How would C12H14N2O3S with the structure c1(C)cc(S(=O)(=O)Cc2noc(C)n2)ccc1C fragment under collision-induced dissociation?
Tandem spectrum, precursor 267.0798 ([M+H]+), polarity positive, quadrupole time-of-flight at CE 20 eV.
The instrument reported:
strong (>30%): 153.0372 [C8H9OS+] 161.1077 267.0805 [C12H15N2O3S+]
medium (5-30%): 98.0476 [C4H6N2O+] 106.0777 [C8H10+] 134.0966 146.0844 225.0697 [C10H13N2O2S+]
weak (<5%): 119.0865 171.0481 [C8H11O2S+]
